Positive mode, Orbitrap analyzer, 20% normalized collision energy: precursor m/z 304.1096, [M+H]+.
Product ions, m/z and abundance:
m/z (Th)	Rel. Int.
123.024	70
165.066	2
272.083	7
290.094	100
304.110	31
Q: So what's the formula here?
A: C15H14FN3O3
Q: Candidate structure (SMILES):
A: COC(=O)c1n[nH]c2c1CN(C(=O)c1ccccc1F)CC2
